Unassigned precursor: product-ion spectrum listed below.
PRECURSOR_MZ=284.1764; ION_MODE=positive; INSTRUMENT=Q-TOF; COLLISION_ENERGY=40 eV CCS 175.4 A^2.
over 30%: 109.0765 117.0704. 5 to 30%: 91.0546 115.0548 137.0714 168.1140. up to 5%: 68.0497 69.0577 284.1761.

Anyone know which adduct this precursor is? [M+H]+
Molecular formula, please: C17H21N3O
In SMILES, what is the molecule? Cc1n[nH]c(C)c1CC(=O)N(C)C1CCc2ccccc21
So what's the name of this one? N-(2,3-dihydro-1H-inden-1-yl)-2-(3,5-dimethyl-1H-pyrazol-4-yl)-N-methylacetamide
